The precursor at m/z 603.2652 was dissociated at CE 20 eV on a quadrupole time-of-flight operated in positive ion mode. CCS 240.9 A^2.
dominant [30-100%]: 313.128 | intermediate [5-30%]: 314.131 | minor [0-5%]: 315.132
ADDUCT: [2M+Na]+
FORMULA: C14H18N4O3
